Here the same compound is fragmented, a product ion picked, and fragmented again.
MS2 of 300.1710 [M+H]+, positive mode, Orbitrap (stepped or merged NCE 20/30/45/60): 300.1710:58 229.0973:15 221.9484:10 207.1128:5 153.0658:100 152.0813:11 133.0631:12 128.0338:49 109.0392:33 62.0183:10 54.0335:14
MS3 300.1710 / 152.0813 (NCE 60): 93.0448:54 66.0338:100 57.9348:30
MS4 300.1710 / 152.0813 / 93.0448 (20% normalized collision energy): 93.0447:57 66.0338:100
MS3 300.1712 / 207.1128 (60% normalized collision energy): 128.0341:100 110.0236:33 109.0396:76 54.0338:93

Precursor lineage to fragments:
C17H22N3O2+, minus C10H12O gives C7H10N3O+, minus C2H5NO gives C5H5N2+
C17H22N3O2+, minus C6H7N gives C11H15N2O2+
- Formula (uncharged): C17H21N3O2
- Identify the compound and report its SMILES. CCC1CN(c2ccccc2)CCN1C(=O)c1coc(C)n1
